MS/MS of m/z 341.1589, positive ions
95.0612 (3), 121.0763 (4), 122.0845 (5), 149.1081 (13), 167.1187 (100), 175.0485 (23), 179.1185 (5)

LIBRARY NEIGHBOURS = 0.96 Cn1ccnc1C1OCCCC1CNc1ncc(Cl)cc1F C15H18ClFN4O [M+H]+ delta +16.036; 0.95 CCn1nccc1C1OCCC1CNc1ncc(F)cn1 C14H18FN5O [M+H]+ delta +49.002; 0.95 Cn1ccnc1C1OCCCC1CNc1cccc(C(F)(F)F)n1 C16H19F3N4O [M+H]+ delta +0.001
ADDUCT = [M+H]+
CANDIDATE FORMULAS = C16H19F3N4O (+1.6 ppm), C16H22F2N4S (-5.0 ppm), C10H21F5N4O3 (-5.2 ppm), C11H22F2N6O2S (+6.8 ppm), C15H29FO3S2 (-7.6 ppm); 50 CHNOPSFCl formulas within 10 ppm
FORMULA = C16H19F3N4O
FRAGMENTS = 179.1185 C10H15N2O+; 175.0485 C7H6F3N2+; 167.1187 C9H15N2O+; 121.0763 C7H9N2+
SMILES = c1cnc(C2OCCCC2CNc2ccc(C(F)(F)F)cn2)n1C
INSTRUMENT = Bruker timsTOF Pro 2
COLLISION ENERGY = 40 eV
CCS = 174.7
